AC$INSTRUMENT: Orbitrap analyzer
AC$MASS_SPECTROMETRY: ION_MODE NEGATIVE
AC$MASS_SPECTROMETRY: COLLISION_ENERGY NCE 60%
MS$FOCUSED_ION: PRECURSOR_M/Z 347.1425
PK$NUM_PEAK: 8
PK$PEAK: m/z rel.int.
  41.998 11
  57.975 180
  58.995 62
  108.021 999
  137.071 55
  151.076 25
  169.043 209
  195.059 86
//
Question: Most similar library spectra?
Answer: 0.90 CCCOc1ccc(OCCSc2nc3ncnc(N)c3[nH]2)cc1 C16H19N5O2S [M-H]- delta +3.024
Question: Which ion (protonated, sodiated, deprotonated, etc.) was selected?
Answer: [M-H]-
Question: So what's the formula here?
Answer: C18H24N2O3S
Question: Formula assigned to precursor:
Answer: C18H23N2O3S-
Question: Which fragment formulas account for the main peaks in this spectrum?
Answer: 195.059 C9H11N2OS-; 169.043 C7H9N2OS-; 137.071 C7H9N2O-; 108.021 C6H4O2-; 58.995 C2H3S-
Question: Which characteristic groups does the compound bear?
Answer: thioether, benzene ring, pyrimidine
Question: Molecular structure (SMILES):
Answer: CCc1c(C)[nH]c(SCCOc2ccc(OC(C)C)cc2)nc1=O
